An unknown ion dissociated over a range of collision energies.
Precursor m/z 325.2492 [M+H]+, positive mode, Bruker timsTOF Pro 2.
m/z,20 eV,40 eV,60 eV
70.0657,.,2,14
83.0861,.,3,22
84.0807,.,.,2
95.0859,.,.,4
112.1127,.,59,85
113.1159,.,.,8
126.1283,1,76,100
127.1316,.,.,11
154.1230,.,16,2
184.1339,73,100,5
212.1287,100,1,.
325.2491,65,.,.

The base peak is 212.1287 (C11H18NO3+) when the collision energy is low and 126.1283 (C8H16N+) when it is high.
Assign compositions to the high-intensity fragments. 212.1287 C11H18NO3+; 184.1339 C10H18NO2+; 154.1230 C9H16NO+; 126.1283 C8H16N+; 112.1127 C7H14N+; 83.0861 C6H11+; 70.0657 C4H8N+
Elemental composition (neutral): C18H32N2O3
SMILES: CC1CC(C)CN(C(=O)COCC(=O)N2CC(C)CC(C)C2)C1
